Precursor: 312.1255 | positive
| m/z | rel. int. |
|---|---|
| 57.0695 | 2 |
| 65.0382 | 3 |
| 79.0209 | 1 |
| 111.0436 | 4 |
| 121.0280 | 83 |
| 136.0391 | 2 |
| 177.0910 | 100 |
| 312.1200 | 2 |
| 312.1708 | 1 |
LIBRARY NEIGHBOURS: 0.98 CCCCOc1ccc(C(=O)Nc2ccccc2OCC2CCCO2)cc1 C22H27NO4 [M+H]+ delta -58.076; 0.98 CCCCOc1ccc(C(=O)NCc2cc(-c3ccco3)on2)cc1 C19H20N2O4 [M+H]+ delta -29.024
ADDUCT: [M+H]+
CANDIDATE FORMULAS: C8H16ClF2N9 (-1.0 ppm), C15H21NO4S (-2.9 ppm), C11H14F5N5 (+4.1 ppm), C15H18FNO5 (+4.3 ppm), C12H23Cl2N3O2 (+4.8 ppm); 17 CHNOPSFCl formulas within 5 ppm
FORMULA: C15H21NO4S
FRAGMENTS: 177.0910 C11H13O2+, 121.0280 C7H5O2+, 65.0382 C5H5+
DIAGNOSTIC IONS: 57.0695 = butyl cation
GROUPS: amide, sulfone, benzene ring
NAME: 4-butoxy-N-(1,1-dioxidotetrahydrothiophen-3-yl)benzamide
SMILES: CCCCOc1ccc(C(=O)NC2CCS(=O)(=O)C2)cc1
INSTRUMENT: Orbitrap ID-X
COLLISION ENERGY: merged NCE 15/20/60
